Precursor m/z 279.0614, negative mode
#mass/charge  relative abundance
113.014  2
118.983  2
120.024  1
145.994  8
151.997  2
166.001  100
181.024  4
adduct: [M-H]-
neutral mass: 280.0682
candidate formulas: C13H13FN2O2S (+1.8 ppm), C8H8F4N6O (-3.2 ppm), C7H15F3N2O4S (-6.4 ppm), C7H13ClF4N4O (-9.7 ppm); 43 CHNOPSFCl formulas within 10 ppm
formula: C13H13FN2O2S
fragments: 181.024 C8H6FN2S-; 166.001 C7H3FN2S-; 145.994 C7H2N2S-
groups: carboxylic acid, benzene ring, thiazole, aryl fluoride
smiles: CN(c1nc2cccc(F)c2s1)C1CC(C(=O)O)C1
name: (1s,3s)-3-[(7-fluoro-1,3-benzothiazol-2-yl)(methyl)amino]cyclobutane-1-carboxylic acid
instrument: Bruker timsTOF Pro 2
collision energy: 60 eV
ccs: 170.6
